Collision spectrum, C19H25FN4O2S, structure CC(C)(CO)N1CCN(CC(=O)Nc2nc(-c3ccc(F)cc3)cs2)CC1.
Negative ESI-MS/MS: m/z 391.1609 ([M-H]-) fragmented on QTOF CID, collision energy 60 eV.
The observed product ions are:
[192.016,100] [C9H5FN2S-]
[239.152,24]
[191.008,18] [C9H4FN2S-]
[167.093,16]
[262.046,9] [C12H9FN3OS-]
[151.002,9]
[207.125,3]
[122.036,3]
[70.983,2]
Collision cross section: 202.6
